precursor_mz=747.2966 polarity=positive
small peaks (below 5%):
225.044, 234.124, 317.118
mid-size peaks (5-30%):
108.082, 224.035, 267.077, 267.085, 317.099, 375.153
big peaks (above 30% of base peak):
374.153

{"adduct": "[2M+H]+", "formula": "C19H23N3O3S", "fragments": "108.082 C7H10N+", "rdbe": "10", "smiles": "C=CCNS(=O)(=O)c1ccc(C(=O)N2CCn3cccc3C2CC)cc1", "instrument": "Bruker timsTOF Pro 2", "collision_energy": "stepped 20/40/60 eV", "ccs": "273.2"}
